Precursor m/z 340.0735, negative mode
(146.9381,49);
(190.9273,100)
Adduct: [M+Cl]-
Neutral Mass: 305.1043
Formula: C14H16ClN5O
Instrument: Orbitrap ID-X
Collision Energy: NCE 15
